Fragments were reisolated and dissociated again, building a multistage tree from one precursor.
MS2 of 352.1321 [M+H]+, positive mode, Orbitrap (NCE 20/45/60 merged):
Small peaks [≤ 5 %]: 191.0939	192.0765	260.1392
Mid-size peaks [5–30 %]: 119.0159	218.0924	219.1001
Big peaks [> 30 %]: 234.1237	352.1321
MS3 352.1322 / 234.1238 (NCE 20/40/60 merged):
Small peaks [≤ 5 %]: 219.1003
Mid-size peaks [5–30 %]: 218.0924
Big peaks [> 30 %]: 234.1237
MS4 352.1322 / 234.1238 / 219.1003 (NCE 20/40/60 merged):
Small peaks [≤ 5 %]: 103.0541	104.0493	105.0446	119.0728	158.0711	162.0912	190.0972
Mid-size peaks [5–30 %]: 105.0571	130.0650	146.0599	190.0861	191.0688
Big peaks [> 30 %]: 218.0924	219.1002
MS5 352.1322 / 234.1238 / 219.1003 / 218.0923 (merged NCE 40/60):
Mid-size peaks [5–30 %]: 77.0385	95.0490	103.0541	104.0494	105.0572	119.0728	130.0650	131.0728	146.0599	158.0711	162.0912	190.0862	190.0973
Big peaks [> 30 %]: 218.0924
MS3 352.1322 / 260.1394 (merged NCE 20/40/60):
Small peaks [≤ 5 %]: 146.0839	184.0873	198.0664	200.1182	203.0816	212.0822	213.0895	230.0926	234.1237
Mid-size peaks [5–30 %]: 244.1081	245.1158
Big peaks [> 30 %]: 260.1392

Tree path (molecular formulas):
C16H22N3O4S+, minus C4H6O2S gives C12H16N3O2+, minus CH3 gives C11H13N3O2+, minus H gives C11H12N3O2+
C16H22N3O4S+, minus C2H4O2S gives C14H18N3O2+
Question: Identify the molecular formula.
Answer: C16H21N3O4S
Question: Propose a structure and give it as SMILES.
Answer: COC(=O)c1cc(C(C)C)nc2c1c(C)nn2C1CCS(=O)(=O)C1
